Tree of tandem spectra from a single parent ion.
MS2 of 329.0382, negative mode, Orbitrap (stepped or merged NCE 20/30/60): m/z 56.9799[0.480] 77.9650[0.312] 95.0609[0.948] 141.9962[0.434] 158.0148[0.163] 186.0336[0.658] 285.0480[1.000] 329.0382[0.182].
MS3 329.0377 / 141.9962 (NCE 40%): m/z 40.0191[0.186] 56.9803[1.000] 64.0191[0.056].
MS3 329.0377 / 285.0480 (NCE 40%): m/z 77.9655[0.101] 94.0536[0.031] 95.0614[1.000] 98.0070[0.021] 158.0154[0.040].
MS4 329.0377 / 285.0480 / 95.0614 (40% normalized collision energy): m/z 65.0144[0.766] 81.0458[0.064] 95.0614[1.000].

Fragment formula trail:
C11H13N4O4S2-, minus C6H9N3O2S gives C5H4NO2S-
C11H13N4O4S2-, minus CO2 gives C10H13N4O2S2-, minus C5H6N2O2S2 gives C5H7N2-
{"adduct": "[M-H]-", "formula": "C11H14N4O4S2", "smiles": "Cc1n[nH]c(C)c1S(=O)(=O)NCCc1nc(C(=O)O)cs1"}
